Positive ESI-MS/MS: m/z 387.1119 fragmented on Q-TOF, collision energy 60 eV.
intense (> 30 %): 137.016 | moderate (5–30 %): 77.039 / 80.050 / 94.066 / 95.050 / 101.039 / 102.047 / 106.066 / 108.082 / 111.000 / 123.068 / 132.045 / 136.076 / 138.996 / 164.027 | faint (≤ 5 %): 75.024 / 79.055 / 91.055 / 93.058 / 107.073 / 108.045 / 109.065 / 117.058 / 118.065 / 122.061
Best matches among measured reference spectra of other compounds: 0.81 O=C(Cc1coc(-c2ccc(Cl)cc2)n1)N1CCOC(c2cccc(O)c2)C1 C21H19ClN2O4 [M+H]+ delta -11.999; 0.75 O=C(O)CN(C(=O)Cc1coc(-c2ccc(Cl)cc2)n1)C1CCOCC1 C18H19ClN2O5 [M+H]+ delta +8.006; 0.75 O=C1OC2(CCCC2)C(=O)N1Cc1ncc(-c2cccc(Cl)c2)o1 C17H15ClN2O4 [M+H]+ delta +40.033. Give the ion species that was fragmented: [M+H]+. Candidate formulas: C20H19ClN2O4 (+3.3 ppm), C21H20FO4P (-9.6 ppm), C14H21ClF6O3 (-9.6 ppm); 164 CHNOPSFCl formulas within 10 ppm. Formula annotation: C20H19ClN2O4. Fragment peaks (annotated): 164.027 C9H7ClN+; 136.076 C8H10NO+; 132.045 C8H6NO+; 111.000 C6H4Cl+; 108.082 C7H10N+; 106.066 C7H8N+; 94.066 C6H8N+; 77.039 C6H5+. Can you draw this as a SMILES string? Cc1ccc(C2CN(C(=O)Cc3coc(-c4ccc(Cl)cc4)n3)CCO2)o1.
